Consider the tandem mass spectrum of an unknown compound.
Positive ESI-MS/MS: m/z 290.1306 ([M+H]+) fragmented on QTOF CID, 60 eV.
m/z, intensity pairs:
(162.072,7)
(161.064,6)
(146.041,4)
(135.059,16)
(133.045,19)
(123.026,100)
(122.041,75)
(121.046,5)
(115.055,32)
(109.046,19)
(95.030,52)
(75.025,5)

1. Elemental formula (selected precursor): C15H17FN3O2+
2. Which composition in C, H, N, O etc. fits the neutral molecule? C15H16FN3O2
3. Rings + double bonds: 9
4. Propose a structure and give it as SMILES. O=C(NCCc1coc(-c2ccc(F)cc2)n1)NC1CC1
